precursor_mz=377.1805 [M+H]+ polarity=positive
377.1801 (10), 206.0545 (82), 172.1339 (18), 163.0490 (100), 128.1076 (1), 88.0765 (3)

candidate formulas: C16H23F3N4O3 (+2.7 ppm), C14H29FO10 (-3.3 ppm), C13H30ClFN4O3S (+5.6 ppm), C22H21FN4O (+8.7 ppm), C18H26F2O6 (+9.2 ppm); 87 CHNOPSFCl formulas within 10 ppm
formula: C16H23F3N4O3
fragments: 206.0545 C7H7F3N3O+; 172.1339 C9H18NO2+; 163.0490 C6H6F3N2+; 88.0765 C4H10NO+
smiles: c1cn(CC(F)(F)F)c(CNC(=O)N2CC(C)OC3(CCOC3C)C2)n1
instrument: Bruker timsTOF Pro 2
collision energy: stepped 20/40/60 eV
ccs: 187.5
